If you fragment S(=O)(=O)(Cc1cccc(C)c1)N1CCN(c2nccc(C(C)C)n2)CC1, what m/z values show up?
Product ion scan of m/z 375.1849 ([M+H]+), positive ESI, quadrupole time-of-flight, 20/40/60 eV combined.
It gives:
77.0394, 7; 79.0547, 6; 103.0551, 6; 105.0705, 100; 138.1036, 5; 164.1193, 9; 205.1458, 19; 311.2237, 27; 375.1852, 43
Ion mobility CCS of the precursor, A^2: 187.2
